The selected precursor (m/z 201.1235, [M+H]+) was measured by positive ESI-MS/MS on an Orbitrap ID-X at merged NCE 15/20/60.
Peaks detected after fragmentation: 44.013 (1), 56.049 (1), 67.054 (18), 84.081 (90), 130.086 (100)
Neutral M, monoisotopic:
200.1161
Main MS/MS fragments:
130.086 C6H12NO2+, 84.081 C5H10N+, 67.054 C5H7+
The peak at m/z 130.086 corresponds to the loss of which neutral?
C3H5NO
Deduce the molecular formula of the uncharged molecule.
C9H16N2O3
How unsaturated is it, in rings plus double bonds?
3
Give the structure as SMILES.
N(CC)C(=O)NC1(C(=O)O)CCCC1
